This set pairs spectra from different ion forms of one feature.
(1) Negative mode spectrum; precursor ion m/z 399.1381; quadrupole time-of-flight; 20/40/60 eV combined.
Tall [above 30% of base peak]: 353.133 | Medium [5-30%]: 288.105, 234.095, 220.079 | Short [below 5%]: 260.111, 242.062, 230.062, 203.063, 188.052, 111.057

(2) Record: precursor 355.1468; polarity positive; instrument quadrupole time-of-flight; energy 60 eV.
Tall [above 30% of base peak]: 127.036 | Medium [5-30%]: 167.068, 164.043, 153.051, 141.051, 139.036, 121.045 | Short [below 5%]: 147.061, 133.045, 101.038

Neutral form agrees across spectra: 354.1399 from 399.1381 as [M+HCOO]-; 354.1395 from 355.1468 as [M+H]+.
formula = C17H20F2N2O4
fragments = from the [M+HCOO]- precursor, 353.133 C17H19F2N2O4-, 230.062 C13H9FNO2-, 188.052 C11H7FNO-, 111.057 C5H7N2O-
smiles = NC(=O)C1(O)CCN(C(=O)C2(c3ccc(F)cc3F)CCOCC2)C1
